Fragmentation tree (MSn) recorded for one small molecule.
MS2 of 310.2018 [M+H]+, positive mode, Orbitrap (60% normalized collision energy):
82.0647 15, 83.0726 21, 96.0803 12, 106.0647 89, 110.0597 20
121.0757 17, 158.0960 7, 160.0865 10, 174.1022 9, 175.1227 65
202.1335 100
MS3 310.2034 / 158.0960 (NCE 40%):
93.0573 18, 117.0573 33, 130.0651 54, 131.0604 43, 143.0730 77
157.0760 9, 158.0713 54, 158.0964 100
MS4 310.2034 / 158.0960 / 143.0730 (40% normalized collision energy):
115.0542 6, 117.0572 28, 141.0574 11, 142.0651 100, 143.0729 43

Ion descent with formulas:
C18H24N5+, minus C7H12N4 gives C11H12N+, minus CH3 gives C10H9N+
- What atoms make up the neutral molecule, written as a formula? C18H23N5
- Output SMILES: c1ccc(CN2CCCC(Nc3ncnc4c3CCC4)C2)nc1
- Title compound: N-{5H,6H,7H-CYCLOPENTA[D]PYRIMIDIN-4-YL}-1-[(PYRIDIN-2-YL)METHYL]PIPERIDIN-3-AMINE
